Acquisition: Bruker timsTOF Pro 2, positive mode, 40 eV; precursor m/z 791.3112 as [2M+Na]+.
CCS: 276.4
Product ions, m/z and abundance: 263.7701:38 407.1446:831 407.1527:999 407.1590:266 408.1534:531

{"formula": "C20H24N4O2S", "precursor_ion": "C40H48N8NaO4S2+"}
